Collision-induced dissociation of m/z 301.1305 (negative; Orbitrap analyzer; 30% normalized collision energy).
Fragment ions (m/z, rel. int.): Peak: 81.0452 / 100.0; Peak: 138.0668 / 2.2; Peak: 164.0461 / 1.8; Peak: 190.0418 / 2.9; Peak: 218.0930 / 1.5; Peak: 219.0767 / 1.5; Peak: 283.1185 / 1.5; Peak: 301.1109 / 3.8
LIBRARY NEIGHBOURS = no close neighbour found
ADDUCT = [M-H]-
NEUTRAL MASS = 302.1379
CANDIDATE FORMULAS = C15H18N4O3 (-0.4 ppm), C11H22F3N2O2P (+2.2 ppm), C10H19ClN8O (+2.5 ppm), C9H19N8O2P (+3.0 ppm), C10H21F3N4OS (-3.4 ppm); 17 CHNOPSFCl formulas within 5 ppm
FORMULA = C15H18N4O3
FRAGMENTS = 81.0452 C4H5N2-
SMILES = COc1ccccc1CNC(=O)Cn1c(N)nc(C)cc1=O
NAME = 2-(2-AMINO-4-METHYL-6-OXO-1,6-DIHYDROPYRIMIDIN-1-YL)-N-[(2-METHOXYPHENYL)METHYL]ACETAMIDE
